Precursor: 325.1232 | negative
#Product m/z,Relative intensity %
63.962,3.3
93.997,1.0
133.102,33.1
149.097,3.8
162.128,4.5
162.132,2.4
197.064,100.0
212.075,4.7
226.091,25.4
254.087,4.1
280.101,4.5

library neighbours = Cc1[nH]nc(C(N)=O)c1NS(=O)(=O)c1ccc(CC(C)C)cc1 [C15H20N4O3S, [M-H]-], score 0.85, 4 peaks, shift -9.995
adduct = [M-H]-
formula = C15H22N2O4S
fragments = 280.101 C14H18NO3S-, 254.087 C12H16NO3S-, 226.091 C11H16NO2S-, 212.075 C10H14NO2S-, 197.064 C10H13O2S-, 133.102 C10H13-, 63.962 O2S-
name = 1-[4-(butan-2-yl)benzenesulfonyl]-3-hydroxypyrrolidine-3-carboxamide
smiles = CCC(C)c1ccc(S(=O)(=O)N2CCC(O)(C(N)=O)C2)cc1
instrument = Bruker timsTOF Pro 2
collision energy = 40 eV
ccs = 177.0
